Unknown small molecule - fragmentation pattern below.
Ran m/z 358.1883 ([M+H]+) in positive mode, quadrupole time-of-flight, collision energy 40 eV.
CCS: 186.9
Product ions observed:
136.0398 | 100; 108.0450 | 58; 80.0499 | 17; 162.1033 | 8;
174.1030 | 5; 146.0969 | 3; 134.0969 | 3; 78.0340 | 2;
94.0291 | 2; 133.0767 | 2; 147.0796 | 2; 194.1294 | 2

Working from [M+H]+: M = 358.1883 - 1.0073 = 357.1810 Da.
Accurate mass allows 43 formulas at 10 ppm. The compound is C18H23N5O3 (+2.6 ppm, 10 rings plus double bonds).
Interpreting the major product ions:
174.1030 C10H12N3+, loss of C8H12N2O3
162.1033 C9H12N3+, loss of C9H12N2O3
136.0398 C7H6NO2+, loss of C11H18N4O
108.0450 C6H6NO+, loss of C12H18N4O2
80.0499 C5H6N+, loss of C13H18N4O3
Q: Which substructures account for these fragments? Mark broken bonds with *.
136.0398 *C(=O)c1ncoc1C1CC1
108.0450 *c1ncoc1C1CC1
With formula C18H23N5O3, the structure that explains the spectrum is COCc1n[nH]c(C2CN(C(=O)c3ncoc3C3CC3)CC2C2CC2)n1.
Remember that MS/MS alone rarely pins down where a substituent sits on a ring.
